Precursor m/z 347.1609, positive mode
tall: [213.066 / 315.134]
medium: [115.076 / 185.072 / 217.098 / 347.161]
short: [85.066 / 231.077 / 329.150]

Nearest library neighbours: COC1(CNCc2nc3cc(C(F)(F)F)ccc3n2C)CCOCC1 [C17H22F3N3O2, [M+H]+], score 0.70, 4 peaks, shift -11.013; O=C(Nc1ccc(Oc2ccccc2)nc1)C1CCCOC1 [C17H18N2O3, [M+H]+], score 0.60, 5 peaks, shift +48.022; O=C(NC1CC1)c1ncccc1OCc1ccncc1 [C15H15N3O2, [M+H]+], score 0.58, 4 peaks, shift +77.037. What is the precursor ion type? [M+H]+. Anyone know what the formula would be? C18H22N2O5. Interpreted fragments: 315.134 C17H19N2O4+; 217.098 C12H13N2O2+; 213.066 C12H9N2O2+; 185.072 C11H9N2O+; 115.076 C6H11O2+; 85.066 C5H9O+. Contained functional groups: ester; amide; methoxy; benzene ring; indole. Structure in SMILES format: O(C)C(=O)c1c(NC(=O)COCC2CCCO2)c2ccccc2n1C. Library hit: methyl 1-methyl-3-{2-[(oxolan-2-yl)methoxy]acetamido}-1H-indole-2-carboxylate. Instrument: Bruker timsTOF Pro 2. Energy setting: 20 eV. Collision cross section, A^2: 181.4.
